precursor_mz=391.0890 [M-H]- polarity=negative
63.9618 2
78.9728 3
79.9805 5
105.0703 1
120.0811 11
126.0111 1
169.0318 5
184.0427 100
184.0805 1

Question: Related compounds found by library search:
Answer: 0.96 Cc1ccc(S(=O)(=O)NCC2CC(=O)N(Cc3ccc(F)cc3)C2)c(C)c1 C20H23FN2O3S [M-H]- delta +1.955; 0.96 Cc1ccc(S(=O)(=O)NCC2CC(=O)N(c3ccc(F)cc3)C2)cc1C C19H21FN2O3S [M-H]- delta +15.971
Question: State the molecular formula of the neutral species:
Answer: C19H21ClN2O3S
Question: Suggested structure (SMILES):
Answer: Cc1ccc(S(=O)(=O)NCC2CC(=O)N(c3ccc(Cl)cc3)C2)c(C)c1
Question: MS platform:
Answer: Orbitrap ID-X
Question: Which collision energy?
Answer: 60% (normalized)
